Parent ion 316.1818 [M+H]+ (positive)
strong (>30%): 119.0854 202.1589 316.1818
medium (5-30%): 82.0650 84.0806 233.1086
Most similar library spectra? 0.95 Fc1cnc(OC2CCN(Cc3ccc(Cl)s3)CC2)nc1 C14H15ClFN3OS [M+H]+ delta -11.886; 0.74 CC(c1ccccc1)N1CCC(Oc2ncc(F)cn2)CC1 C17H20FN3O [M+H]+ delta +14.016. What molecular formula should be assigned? C18H22FN3O. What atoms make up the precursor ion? C18H23FN3O+. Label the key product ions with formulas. 202.1589 C14H20N+, 119.0854 C9H11+, 84.0806 C5H10N+. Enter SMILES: Cc1ccc(C)c(CN2CCC(Oc3ncc(F)cn3)CC2)c1. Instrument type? Orbitrap ID-X. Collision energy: NCE 20%.
